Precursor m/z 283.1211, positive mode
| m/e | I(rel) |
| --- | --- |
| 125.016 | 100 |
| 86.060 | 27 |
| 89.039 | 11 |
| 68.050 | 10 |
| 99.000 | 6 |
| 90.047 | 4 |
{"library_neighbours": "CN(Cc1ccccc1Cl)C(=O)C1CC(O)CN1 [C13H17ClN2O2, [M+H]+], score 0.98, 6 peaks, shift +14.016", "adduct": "[M+H]+", "candidate_formulas": "C14H19ClN2O2 (+1.1 ppm), C12H24ClO3P (-4.7 ppm), C13H24Cl2O2 (-5.4 ppm), C15H22OS2 (+9.3 ppm); 26 CHNOPSFCl formulas within 10 ppm", "formula": "C14H19ClN2O2", "fragments": "125.016 C7H6Cl+; 90.047 C7H6+; 89.039 C7H5+; 86.060 C4H8NO+; 68.050 C4H6N+", "groups": "amide, alcohol, secondary amine, benzene ring, pyrrolidine, aryl chloride", "smiles": "CCN(Cc1ccccc1Cl)C(=O)C1CC(O)CN1", "instrument": "Bruker timsTOF Pro 2", "collision_energy": "60 eV", "ccs": "163.1"}
